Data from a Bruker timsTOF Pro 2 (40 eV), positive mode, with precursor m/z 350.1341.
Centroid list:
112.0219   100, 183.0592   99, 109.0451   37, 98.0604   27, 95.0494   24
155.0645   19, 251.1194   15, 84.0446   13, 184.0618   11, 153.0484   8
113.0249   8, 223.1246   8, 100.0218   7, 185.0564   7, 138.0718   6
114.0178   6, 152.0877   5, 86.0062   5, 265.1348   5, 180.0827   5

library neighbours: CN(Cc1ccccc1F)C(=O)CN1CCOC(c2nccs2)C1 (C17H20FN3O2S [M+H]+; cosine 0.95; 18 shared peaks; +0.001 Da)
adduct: [M+H]+
candidate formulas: C16H19N3O6 (-1.6 ppm), C17H20FN3O2S (+2.3 ppm), C11H21Cl2N9 (-8.2 ppm), C16H19F4NO3 (-9.4 ppm); 76 CHNOPSFCl formulas within 10 ppm
formula: C17H20FN3O2S
fragments: 251.1194 C13H16FN2O2+, 183.0592 C8H11N2OS+, 112.0219 C5H6NS+, 109.0451 C7H6F+, 98.0604 C5H8NO+
diagnostic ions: 109.0451 = fluorobenzyl
smiles: CN(Cc1cccc(F)c1)C(=O)CN1CCOC(c2nccs2)C1
